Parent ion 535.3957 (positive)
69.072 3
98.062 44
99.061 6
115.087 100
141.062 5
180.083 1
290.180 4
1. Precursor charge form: [2M+H]+
2. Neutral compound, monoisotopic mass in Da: 267.1947
3. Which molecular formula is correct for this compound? C14H25N3O2
4. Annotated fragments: 115.087 C5H11N2O+, 98.062 C5H8NO+
5. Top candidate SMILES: O=C1CC(CNC(=O)NCC2CCCCCC2)CN1
6. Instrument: Bruker timsTOF Pro 2
7. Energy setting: 60 eV
8. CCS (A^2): 235.7
